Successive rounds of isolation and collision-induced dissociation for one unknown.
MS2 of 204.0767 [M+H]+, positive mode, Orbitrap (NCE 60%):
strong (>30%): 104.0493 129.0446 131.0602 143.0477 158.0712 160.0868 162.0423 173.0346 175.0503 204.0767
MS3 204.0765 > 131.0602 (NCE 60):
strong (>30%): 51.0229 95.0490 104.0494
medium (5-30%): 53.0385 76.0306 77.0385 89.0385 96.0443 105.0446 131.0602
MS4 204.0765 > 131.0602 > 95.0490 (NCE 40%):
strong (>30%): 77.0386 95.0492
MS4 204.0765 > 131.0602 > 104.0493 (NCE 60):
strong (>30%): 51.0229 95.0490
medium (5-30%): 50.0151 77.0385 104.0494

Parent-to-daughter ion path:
C10H10N3O2+ -(C2H3NO2)-> C8H7N2+ -(CHN)-> C7H6N+
- Proposed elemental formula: C10H9N3O2
- Give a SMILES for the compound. CNc1ncnc2cc(C(=O)O)ccc12
